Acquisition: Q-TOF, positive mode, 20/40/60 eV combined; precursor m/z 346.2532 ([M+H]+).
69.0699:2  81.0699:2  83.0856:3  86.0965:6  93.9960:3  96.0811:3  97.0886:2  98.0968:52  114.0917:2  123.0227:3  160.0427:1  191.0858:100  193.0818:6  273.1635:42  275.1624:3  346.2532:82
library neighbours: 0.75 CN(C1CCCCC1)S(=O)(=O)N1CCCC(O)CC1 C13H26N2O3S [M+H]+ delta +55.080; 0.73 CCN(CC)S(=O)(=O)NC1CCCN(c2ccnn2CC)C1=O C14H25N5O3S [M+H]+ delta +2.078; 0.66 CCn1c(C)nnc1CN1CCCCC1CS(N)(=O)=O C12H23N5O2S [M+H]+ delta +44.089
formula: C17H35N3O2S
precursor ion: C17H36N3O2S+
fragments: 273.1635 C13H25N2O2S+; 98.0968 C6H12N+; 96.0811 C6H10N+; 93.9960 CH4NO2S+; 86.0965 C5H12N+
neutral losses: C4H11N (diethylamine) to 273.1635
groups: tertiary amine, sulfonamide, piperidine
smiles: CCN(CC)CC1CCN(S(=O)(=O)N(C)C2CCCCC2)CC1
